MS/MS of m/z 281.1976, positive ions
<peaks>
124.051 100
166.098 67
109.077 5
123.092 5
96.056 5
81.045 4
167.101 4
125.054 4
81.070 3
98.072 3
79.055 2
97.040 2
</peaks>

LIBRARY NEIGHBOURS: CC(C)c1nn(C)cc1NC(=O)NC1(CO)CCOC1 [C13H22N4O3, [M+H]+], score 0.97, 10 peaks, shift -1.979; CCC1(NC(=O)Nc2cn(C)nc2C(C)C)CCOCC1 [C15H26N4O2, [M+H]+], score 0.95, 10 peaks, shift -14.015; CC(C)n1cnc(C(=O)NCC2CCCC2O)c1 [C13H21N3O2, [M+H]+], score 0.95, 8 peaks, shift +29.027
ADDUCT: [M+H]+
FORMULA: C14H24N4O2
FRAGMENTS: 166.098 C8H12N3O+, 124.051 C5H6N3O+, 123.092 C7H11N2+, 109.077 C6H9N2+, 96.056 C4H6N3+
GROUPS: alcohol, urea, pyrazole
SMILES: C1(CCO)CC(NC(=O)Nc2cn(C)nc2C(C)C)C1
INSTRUMENT: Bruker timsTOF Pro 2
COLLISION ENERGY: 40 eV
CCS: 178.0
